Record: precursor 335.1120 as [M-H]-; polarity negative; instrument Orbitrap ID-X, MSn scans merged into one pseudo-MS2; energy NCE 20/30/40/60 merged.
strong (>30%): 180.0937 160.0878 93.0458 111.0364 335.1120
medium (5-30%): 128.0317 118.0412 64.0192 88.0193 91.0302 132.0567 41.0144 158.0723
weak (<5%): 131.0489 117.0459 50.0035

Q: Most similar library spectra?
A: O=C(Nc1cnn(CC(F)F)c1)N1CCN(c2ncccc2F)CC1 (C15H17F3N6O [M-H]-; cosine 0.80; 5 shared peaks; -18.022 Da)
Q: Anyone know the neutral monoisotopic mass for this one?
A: 336.1198
Q: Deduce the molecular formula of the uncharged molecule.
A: C16H15F3N4O
Q: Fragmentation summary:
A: 180.0937 C9H11FN3-, 160.0878 C9H10N3-, 128.0317 C6H4F2N-, 111.0364 C5H4FN2-, 93.0458 C5H5N2-
Q: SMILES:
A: Fc1cccnc1N1CCN(C(=O)Nc2cc(F)cc(F)c2)CC1
